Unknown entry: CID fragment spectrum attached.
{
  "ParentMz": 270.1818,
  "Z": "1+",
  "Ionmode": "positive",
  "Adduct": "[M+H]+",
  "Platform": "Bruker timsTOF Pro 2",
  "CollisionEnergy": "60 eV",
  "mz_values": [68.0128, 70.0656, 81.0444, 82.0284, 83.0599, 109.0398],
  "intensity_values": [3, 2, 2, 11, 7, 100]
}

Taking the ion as [M+H]+, the neutral mass is 270.1818 - 1.0073 = 269.1745 Da.
Accurate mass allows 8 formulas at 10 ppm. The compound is C13H23N3O3 (+2.2 ppm, 4 rings plus double bonds).
Fragment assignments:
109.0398 C5H5N2O+, loss of C8H19NO2
83.0599 C4H7N2+, loss of C9H17NO3
82.0284 C4H4NO+, loss of C9H20N2O2
68.0128 C3H2NO+, loss of C10H22N2O2
Substructures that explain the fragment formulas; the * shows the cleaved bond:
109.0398 *C(=O)c1cnn(*)c1C
83.0599 *c1cnn(*)c1C
So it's COCCC(CO)NC(=O)c1cnn(C(C)C)c1C, which fits C13H23N3O3.
